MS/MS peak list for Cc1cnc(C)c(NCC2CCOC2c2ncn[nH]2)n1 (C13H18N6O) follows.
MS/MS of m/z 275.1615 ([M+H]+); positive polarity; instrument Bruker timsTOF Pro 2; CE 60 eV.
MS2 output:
107.0612:999[C6H7N2+] 80.0506:737[C5H6N+] 136.0877:190[C7H10N3+] 122.0718:170[C6H8N3+] 83.0497:158[C5H7O+] 78.0348:107[C5H4N+] 95.0613:94[C5H7N2+] 82.0408:89[C3H4N3+] 96.0201:86[C3H2N3O+] 134.0718:80[C7H8N3+] 120.0563:72[C6H6N3+] 124.0877:69[C6H10N3+] 108.0560:59[C5H6N3+] 96.0563:58[C4H6N3+] 98.0357:52[C3H4N3O+] 109.0767:52[C6H9N2+]
CCS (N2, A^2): 160.4
